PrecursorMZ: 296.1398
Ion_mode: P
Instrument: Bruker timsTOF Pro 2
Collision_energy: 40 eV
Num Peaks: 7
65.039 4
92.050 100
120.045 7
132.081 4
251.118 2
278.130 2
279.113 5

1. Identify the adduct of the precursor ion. [M+H]+
2. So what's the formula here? C17H17N3O2
3. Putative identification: 1-(6-methylpyridine-2-carbonyl)-1,2,3,4-tetrahydroquinoline-5-carboxamide
4. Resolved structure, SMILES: Cc1cccc(C(=O)N2CCCc3c(C(N)=O)cccc32)n1
